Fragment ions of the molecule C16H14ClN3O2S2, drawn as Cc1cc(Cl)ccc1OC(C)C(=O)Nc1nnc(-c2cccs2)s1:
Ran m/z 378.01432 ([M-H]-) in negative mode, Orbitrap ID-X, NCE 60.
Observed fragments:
57.97506|7 68.00097|3 95.02440|28 141.01044|100 165.02158|11 235.99475|3
